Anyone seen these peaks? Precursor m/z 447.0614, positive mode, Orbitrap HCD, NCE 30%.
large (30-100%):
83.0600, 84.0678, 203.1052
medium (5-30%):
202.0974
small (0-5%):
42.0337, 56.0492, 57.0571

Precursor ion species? [M+H]+. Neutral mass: 446.0541. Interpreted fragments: 203.1052 C11H13N3O+; 202.0974 C11H12N3O+; 84.0678 C4H8N2+; 83.0600 C4H7N2+. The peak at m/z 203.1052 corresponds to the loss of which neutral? C8H6NO2S3. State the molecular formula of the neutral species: C19H18N4O3S3. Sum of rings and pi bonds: 13. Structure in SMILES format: CSc1nc2ccc(S(=O)(=O)Nc3c(C)n(C)n(-c4ccccc4)c3=O)cc2s1.
